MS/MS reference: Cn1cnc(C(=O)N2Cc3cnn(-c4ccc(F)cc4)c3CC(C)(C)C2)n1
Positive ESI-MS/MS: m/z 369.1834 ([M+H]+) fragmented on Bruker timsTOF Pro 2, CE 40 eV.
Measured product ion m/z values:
S over 30%: m/z 189.083,162.072
M 5 to 30%: m/z 174.060,172.056,169.077,148.056,110.036
W up to 5%: m/z 135.048,188.075,115.055,243.130,142.066
Ion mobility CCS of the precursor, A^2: 186.5
